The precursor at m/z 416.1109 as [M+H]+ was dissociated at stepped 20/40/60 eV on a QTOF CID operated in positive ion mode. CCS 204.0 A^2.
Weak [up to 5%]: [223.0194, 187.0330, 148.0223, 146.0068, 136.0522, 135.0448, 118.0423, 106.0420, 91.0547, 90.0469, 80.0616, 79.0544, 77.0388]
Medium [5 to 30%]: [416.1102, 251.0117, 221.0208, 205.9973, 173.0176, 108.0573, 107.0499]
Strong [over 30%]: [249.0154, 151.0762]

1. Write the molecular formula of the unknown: C20H21N3O3S2
2. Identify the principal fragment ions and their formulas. 249.0154 C11H9N2OS2+; 221.0208 C10H9N2S2+; 173.0176 C9H5N2S+; 151.0762 C9H11O2+; 107.0499 C7H7O+
3. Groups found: amide; methoxy; thioether; benzene ring; thiophene; pyrimidine
4. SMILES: COc1ccc(CNC(=O)CSc2ncnc3sc4c(c23)CCC4)cc1OC
